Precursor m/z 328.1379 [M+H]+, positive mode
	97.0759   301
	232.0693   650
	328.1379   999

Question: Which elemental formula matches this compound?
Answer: C14H16F3N5O
Question: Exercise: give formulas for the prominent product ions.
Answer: 232.0693 C9H9F3N3O+, 97.0759 C5H9N2+
Question: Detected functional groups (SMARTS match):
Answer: amide; pyrazole; pyrimidine; trifluoromethyl
Question: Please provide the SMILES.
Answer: Cc1cc(C)n(CCNC(=O)c2cc(C(F)(F)F)nc(C)n2)n1
Question: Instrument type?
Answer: Orbitrap ID-X
Question: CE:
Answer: NCE 20
